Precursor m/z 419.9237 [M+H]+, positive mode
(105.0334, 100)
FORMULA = C17H11Br2NO2
PRECURSOR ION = C17H12Br2NO2+
FRAGMENTS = 105.0334 C7H5O+
DIAGNOSTIC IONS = 105.0334 = benzoyl
NAME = Broxaldine
SMILES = Cc1ccc2c(Br)cc(Br)c(OC(=O)c3ccccc3)c2n1
INSTRUMENT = Orbitrap ID-X
COLLISION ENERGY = NCE 20%
